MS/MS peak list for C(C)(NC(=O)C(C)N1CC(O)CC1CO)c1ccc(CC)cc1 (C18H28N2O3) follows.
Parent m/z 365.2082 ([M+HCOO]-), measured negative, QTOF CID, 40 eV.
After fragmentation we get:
Dominant (> 30 %): [204.139 [C13H18NO-]	271.181 [C17H23N2O-]	283.182 [C18H23N2O-]	301.192 [C18H25N2O2-]	319.202 [C18H27N2O3-]]
Intermediate (5–30 %): [80.050 [C5H6N-]	108.082 [C7H10N-]	151.088 [C8H11N2O-]	187.109 [C8H15N2O3-]	202.124 [C13H16NO-]	231.151 [C14H19N2O-]	233.166 [C14H21N2O-]]
CCS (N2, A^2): 189.5
